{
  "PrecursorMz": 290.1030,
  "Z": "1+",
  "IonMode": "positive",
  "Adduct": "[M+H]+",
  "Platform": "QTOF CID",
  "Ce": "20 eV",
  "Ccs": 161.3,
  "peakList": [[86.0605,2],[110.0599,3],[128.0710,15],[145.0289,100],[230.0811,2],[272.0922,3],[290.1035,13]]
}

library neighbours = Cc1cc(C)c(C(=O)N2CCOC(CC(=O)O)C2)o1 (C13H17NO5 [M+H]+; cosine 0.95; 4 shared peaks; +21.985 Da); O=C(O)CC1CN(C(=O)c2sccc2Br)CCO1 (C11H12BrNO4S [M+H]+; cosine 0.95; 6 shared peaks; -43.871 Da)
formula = C15H15NO5
neutral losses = H2O (water) to 272.0922
smiles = O=C(O)CC1CN(C(=O)c2coc3ccccc23)CCO1
name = 2-[4-(1-benzofuran-3-carbonyl)morpholin-2-yl]acetic acid
